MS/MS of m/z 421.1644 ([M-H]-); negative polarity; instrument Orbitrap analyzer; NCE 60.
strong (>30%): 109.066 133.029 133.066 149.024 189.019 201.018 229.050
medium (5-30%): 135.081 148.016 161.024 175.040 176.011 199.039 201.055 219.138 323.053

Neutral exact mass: 422.1729
Based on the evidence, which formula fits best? C25H26O6
Precursor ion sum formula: C25H25O6-
Classification: Isoflavonoids / Isoflavans
Natural-product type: Shikimates and Phenylpropanoids; Isoflavonoids; Isoflavones
Which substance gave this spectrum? 8-prenylluteone
In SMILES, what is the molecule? CC(C)=CCc1c(O)c(CC=C(C)C)c2occ(-c3ccc(O)cc3O)c(=O)c2c1O
